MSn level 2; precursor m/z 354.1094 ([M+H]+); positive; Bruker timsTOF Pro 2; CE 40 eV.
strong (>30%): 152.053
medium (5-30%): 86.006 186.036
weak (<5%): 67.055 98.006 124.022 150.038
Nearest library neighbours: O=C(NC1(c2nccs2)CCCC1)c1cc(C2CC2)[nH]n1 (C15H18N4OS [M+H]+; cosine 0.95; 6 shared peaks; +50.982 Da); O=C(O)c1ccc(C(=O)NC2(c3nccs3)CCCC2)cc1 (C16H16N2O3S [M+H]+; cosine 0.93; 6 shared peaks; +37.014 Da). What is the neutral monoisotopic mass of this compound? 353.1010. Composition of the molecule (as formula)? C16H17F2N3O2S. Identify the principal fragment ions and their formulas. 186.036 C8H6F2NO2+, 124.022 C6H6NS+, 86.006 C3H4NS+. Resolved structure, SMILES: O=C(NC1(c2nccs2)CCCC1)c1ccc(OCC(F)F)nc1.
